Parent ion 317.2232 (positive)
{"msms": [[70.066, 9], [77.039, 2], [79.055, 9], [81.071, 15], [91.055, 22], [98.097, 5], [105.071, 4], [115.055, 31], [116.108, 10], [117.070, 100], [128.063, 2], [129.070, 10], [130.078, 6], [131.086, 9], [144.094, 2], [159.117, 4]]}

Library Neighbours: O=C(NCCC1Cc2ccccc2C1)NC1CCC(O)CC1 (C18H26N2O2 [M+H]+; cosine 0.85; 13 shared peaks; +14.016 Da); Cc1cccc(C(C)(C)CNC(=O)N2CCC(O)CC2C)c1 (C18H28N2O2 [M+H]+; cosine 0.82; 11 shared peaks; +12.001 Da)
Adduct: [M+H]+
Neutral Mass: 316.2151
Candidate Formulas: C16H29FN2O3 (-0.9 ppm), C19H28N2O2 (+2.7 ppm), C16H29F5 (-9.5 ppm); 12 CHNOPSFCl formulas within 10 ppm
Formula: C19H28N2O2
Fragments: 117.070 C9H9+, 115.055 C9H7+, 91.055 C7H7+
Smiles: CC1(C)CCC(NC(=O)N2CCCC2CCO)c2ccccc21
Instrument: Bruker timsTOF Pro 2
Collision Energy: 60 eV
Ccs: 183.2
